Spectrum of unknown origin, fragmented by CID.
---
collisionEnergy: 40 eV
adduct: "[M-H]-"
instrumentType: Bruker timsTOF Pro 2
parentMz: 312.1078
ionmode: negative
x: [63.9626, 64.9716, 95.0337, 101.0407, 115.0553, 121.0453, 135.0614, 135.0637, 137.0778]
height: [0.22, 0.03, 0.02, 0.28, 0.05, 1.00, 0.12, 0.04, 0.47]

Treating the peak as [M-H]- leaves a neutral of 312.1078 + 1.0073 = 313.1151 Da.
38 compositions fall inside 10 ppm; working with C15H20FNO3S (+0.9 ppm; RDBE 6).
Formulas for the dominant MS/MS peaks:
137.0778 C9H10F-, loss of C6H9NO3S
135.0614 C9H8F-, loss of C6H11NO3S
121.0453 C8H6F-, loss of C7H13NO3S
115.0553 C9H7-, loss of C6H12FNO3S
63.9626 O2S-, loss of C15H19FNO
Structural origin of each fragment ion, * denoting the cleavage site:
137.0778 *C(CC)c1ccc(F)cc1
135.0614 *C(CC)c1ccc(F)cc1
121.0453 *CC(*)c1ccc(F)cc1
115.0553 *c1ccc(C(*)CC)cc1
Name: N-(1,1-dioxo-1lambda6-thian-4-yl)-2-(4-fluorophenyl)butanamide; Formula: C15H20FNO3S; SMILES: CCC(C(=O)NC1CCS(=O)(=O)CC1)c1ccc(F)cc1
